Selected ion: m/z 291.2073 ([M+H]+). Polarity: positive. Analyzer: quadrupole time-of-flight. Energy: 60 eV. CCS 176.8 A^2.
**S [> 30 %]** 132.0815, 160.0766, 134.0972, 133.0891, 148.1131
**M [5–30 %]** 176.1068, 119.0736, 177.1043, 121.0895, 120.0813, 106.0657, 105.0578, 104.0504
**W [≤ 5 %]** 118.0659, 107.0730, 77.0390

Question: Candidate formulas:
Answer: C10H26N8S (-0.3 ppm), C14H27FN2O3 (-1.9 ppm), C17H26N2O2 (+2.1 ppm), C12H27ClN6 (+5.0 ppm), C14H30N2O2S (-9.6 ppm); 8 CHNOPSFCl formulas within 10 ppm
Question: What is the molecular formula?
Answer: C17H26N2O2
Question: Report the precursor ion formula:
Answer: C17H27N2O2+
Question: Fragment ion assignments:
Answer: 160.0766 C10H10NO+, 134.0972 C9H12N+, 132.0815 C9H10N+
Question: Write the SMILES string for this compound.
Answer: CCc1nc(C(C)C)ccc1C(=O)NCCC1(CO)CC1
